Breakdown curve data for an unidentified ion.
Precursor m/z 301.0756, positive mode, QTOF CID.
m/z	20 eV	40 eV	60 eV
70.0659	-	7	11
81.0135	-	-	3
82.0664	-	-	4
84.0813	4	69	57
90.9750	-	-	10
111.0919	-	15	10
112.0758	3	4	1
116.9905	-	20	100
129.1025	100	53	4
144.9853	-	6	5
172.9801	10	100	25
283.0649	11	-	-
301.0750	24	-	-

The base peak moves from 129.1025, C6H13N2O+, at the lowest energy to 116.9905, C5H3ClF+, at the highest.
1. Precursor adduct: [M+H]+
2. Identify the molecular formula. C13H14ClFN2O3
3. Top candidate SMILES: Clc1cc(F)cc(C(=O)NC2CCCN(C)C2=O)c1O
4. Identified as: 3-chloro-5-fluoro-2-hydroxy-N-(1-methyl-2-oxopiperidin-3-yl)benzamide
